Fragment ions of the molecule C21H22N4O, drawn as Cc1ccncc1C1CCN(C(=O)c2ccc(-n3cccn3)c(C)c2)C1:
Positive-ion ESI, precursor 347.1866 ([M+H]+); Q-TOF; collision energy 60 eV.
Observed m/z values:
s (over 30%): 130.0656 [C9H8N+],185.0712 [C11H9N2O+],157.0764 [C10H9N2+],89.0387 [C7H5+]. m (5 to 30%): 118.0653 [C8H8N+],156.0684 [C10H8N2+],120.0811 [C8H10N+].
